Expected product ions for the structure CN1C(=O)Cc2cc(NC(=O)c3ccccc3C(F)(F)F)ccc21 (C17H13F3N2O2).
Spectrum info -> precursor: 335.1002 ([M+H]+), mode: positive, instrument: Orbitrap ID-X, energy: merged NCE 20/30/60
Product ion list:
30-100%: 91.054, 164.071, 295.088, 315.094, 335.100 | 5-30%: 117.057, 118.065, 130.029, 145.026, 146.060, 173.021 | 0-5%: 219.068, 247.086, 267.093
